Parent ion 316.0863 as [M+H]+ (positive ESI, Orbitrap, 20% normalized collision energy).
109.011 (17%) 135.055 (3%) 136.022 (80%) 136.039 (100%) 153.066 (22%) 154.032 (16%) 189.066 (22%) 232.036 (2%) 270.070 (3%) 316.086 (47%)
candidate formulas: C14H13N5O2S (+0.1 ppm), C9H16F2N3O5P (-1.7 ppm), C13H17NO6S (+4.3 ppm), C9H8F3N9O (-4.3 ppm), C12H20Cl2FNO3 (-4.5 ppm); 27 CHNOPSFCl formulas within 5 ppm
formula: C14H13N5O2S
fragments: 153.066 C7H9N2O2+; 136.039 C7H6NO2+
smiles: COc1ncccc1C(=O)NCc1cn(-c2ccsc2)nn1
